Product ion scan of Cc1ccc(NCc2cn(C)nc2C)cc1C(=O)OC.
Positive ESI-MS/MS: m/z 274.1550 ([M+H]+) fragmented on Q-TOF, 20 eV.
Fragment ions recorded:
msms <- data.frame(productMz = c(242.129, 109.077, 178.087, 274.155, 214.135, 97.077),
  abundance = c(100, 47, 11, 10, 8, 8))
Ion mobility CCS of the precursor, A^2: 164.3
